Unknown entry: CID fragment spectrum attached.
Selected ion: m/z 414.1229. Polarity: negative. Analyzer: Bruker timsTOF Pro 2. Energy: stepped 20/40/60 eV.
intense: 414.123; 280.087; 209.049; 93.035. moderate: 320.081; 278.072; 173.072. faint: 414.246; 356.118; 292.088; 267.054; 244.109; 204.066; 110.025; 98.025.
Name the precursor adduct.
[M-H]-
Monoisotopic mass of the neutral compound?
415.1299
Elemental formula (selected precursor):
C21H21ClN3O4-
Fragment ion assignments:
320.081 C15H15ClN3O3-; 209.049 C10H10ClN2O-; 173.072 C10H9N2O-; 93.035 C6H5O-
Interpret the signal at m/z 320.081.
C15H15ClN3O3-
The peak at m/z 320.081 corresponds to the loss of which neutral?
C6H6O
Which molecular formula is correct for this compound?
C21H22ClN3O4
Sum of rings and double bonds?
12
Notes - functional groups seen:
amide, lactam, benzene ring, aryl chloride
Which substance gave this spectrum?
N-[3-chloro-4-(2-oxopyrrolidin-1-yl)phenyl]-2-(2-phenoxyacetamido)propanamide
Structure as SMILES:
N(C(=O)C(C)NC(=O)COc1ccccc1)c1ccc(N2CCCC2=O)c(Cl)c1
